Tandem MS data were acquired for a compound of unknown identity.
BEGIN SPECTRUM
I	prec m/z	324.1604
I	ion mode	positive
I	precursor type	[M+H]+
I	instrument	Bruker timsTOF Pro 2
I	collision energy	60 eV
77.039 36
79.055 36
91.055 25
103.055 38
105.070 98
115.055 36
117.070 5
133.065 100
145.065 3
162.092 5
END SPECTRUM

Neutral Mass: 323.1521
Fragments: 133.065 C9H9O+, 115.055 C9H7+, 105.070 C8H9+, 103.055 C8H7+, 79.055 C6H7+
Formula: C20H21NO3
Rdbe: 11
Smiles: Cc1ccc2c(c1)CN(C(=O)C1OCCc3ccccc31)CCO2
